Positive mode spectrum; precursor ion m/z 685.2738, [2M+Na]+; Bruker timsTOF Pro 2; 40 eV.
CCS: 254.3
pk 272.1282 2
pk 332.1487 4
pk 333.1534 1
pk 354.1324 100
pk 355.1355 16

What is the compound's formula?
C18H21NO5
MS2 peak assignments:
354.1324 C18H21NNaO5+
double_bond_equivalents:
9
Propose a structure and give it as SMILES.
COC(=O)C(CC(C)C)N(C)C(=O)c1cc2ccccc2c(=O)o1
